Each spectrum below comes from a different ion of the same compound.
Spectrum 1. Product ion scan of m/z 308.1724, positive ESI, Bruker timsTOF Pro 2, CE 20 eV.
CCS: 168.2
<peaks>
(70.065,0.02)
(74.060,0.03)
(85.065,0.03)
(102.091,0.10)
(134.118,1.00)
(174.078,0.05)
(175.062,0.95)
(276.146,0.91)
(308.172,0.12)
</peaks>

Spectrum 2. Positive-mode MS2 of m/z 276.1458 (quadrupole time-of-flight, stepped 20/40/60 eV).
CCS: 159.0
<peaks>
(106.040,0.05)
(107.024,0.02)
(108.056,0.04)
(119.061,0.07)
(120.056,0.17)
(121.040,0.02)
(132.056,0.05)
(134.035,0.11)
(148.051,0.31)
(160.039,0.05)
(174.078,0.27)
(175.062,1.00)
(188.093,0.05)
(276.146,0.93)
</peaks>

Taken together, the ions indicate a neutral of 307.1651 from 308.1724 as [M+H]+, 307.1647 from 276.1458 as [M+H-CH3OH]+.
What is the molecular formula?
C14H21N5O3
Key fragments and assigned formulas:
from the [M+H]+ precursor, 276.146 C13H18N5O2+; 175.062 C8H7N4O+; 174.078 C8H8N5+; 134.118 C6H16NO2+; 102.091 C5H12NO+
Give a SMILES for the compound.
COCCC(COC)NC(=O)c1c[nH]nc1-c1cnn(C)c1
